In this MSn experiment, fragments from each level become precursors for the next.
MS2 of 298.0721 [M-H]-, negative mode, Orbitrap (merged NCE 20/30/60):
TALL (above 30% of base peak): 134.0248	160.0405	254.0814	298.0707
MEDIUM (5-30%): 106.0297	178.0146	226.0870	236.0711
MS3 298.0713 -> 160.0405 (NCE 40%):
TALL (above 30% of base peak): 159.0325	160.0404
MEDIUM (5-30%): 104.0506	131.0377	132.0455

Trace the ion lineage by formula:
C16H12NO5- -(C7H6O3)-> C9H6NO2-
Formula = C16H13NO5
Class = Hydroxycinnamic acids and derivatives
Name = Avenanthramide A
Smiles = O=C(C=Cc1ccc(O)cc1)Nc1ccc(O)cc1C(=O)O
